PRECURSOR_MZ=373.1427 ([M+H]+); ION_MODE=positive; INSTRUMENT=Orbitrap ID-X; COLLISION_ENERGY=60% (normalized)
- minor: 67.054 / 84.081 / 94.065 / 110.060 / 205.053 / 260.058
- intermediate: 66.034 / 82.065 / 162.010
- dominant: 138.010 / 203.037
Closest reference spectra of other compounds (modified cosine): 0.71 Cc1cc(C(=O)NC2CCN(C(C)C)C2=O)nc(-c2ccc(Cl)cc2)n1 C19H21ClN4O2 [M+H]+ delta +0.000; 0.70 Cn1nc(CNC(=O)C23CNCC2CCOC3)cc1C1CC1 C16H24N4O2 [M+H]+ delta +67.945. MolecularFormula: C19H21ClN4O2. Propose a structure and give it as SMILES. CNC(=O)C1CCN(C(=O)c2cc(C)nc(-c3ccc(Cl)cc3)n2)CC1.
